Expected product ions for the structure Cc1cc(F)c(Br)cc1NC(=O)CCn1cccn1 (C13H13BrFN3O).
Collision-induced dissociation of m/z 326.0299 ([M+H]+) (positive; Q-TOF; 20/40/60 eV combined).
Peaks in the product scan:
strong (>30%): 123.0558 [C6H7N2O+] 257.9934 [C10H10BrFNO+]
medium (5-30%): 125.0643 [C7H8FN+] 161.0643 [C10H8FN+] 178.0669 [C10H9FNO+] 179.0747 [C10H10FNO+] 201.9665 [C7H6BrFN+] 239.9826 [C10H8BrFN+] 326.0307 [C13H14BrFN3O+]
weak (<5%): 69.0455 [C3H5N2+] 108.0374 [C7H5F+] 186.9556 [C7H5BrF+] 215.9826 [C8H8BrFN+]
